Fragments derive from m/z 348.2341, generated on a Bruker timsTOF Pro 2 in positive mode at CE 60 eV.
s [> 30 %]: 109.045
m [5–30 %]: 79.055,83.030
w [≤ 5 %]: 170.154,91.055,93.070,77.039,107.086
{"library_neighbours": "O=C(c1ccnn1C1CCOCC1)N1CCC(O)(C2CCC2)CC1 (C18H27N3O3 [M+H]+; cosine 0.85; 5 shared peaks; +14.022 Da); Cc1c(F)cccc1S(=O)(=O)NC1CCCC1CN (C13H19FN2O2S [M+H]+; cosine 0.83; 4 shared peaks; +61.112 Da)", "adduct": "[M+H]+", "neutral_mass": "347.2261", "formula": "C21H30FNO2", "groups": "amide; alcohol; benzene ring; piperidine; aryl fluoride", "smiles": "CC(CCc1ccccc1F)C(=O)N1CCC2(CCC(O)CC2)CC1", "name": "4-(2-fluorophenyl)-1-{9-hydroxy-3-azaspiro[5.5]undecan-3-yl}-2-methylbutan-1-one"}
